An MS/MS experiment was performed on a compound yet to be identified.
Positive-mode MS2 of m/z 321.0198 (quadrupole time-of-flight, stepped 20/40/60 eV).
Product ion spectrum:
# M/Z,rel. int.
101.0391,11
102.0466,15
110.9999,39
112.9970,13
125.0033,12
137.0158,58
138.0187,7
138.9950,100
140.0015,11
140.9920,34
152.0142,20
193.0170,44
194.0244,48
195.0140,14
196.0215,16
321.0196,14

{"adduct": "[M+H]+", "formula": "C15H10Cl2N2O2", "groups": "benzene ring; aryl chloride", "smiles": "Clc1ccc(-c2nnc(COc3ccccc3Cl)o2)cc1"}
